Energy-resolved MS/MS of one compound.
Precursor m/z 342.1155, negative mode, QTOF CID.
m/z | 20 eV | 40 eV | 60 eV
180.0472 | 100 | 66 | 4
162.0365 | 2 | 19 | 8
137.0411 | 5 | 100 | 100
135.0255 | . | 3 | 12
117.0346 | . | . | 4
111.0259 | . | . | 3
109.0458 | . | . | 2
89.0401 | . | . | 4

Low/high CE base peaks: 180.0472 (C9H7FNO2-) / 137.0411 (C8H6FO-).
Ion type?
[M-H]-
Determine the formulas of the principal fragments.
180.0472 C9H7FNO2-, 162.0365 C9H5FNO-, 137.0411 C8H6FO-, 135.0255 C8H4FO-
What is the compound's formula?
C19H18FNO4
Give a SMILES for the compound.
CC(CNC(=O)C1Cc2cc(F)ccc2O1)(C(=O)O)c1ccccc1
